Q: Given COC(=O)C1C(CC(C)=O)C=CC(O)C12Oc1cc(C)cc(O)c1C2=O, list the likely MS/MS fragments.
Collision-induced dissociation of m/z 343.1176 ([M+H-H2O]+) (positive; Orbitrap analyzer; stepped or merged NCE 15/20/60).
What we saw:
Major, over 30%: 219.065 283.097
Moderate, 5 to 30%: 43.018 151.039 159.044 197.060 226.063 240.078 241.086 253.050 265.086 285.076 343.118
Minor, up to 5%: 225.055 250.062 325.107
